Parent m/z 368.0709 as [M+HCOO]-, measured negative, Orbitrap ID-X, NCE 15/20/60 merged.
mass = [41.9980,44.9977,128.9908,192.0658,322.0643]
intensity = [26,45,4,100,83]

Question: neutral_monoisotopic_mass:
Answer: 323.0724
Question: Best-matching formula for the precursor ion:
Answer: C17H16ClFNO5-
Question: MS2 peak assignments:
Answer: 322.0643 C16H14ClFNO3-, 192.0658 C10H10NO3-, 128.9908 C6H3ClF-, 41.9980 CNO-
Question: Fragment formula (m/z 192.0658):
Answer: C10H10NO3-
Question: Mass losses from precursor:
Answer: CH2O2 (formic acid from the adduct) to 322.0643
Question: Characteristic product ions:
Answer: 41.9980 = cyanate
Question: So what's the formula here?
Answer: C16H15ClFNO3
Question: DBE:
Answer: 9
Question: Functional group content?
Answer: amide; alcohol; benzene ring; furan; aryl fluoride; aryl chloride
Question: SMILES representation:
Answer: O=C(NCC1(O)CCCc2occc21)c1c(F)cccc1Cl
